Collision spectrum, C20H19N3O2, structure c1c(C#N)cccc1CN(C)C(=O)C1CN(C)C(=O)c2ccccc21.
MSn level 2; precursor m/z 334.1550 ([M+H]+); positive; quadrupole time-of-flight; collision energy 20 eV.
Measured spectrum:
116.0499 33
174.0557 3
175.0634 6
291.1134 100
334.1547 19
Collision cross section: 166.5
